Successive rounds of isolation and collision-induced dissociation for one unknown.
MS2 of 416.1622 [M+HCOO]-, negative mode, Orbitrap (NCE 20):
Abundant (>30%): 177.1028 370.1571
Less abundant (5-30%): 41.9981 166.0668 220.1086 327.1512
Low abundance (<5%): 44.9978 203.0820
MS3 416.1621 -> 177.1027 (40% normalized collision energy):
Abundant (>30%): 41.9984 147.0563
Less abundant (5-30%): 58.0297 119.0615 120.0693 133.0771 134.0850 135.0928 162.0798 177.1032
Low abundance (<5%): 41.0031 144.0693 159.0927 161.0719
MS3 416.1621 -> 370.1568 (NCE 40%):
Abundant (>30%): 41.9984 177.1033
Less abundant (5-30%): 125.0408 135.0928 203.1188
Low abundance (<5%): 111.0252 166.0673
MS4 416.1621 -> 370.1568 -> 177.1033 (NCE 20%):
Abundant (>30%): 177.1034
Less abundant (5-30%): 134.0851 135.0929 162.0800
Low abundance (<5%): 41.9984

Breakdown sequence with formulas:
C21H23FN3O5- -(C11H10FNO4)-> C10H13N2O-
C21H23FN3O5- -(CH2O2)-> C20H21FN3O3- -(C10H8FNO2)-> C10H13N2O-
Write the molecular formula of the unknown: C20H22FN3O3
Give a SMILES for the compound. CC(=O)Nc1c(C)cc(NC(=O)NC2COc3ccc(F)cc3C2)cc1C
Which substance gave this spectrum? N-(4-{[(6-fluoro-3,4-dihydro-2H-1-benzopyran-3-yl)carbamoyl]amino}-2,6-dimethylphenyl)acetamide
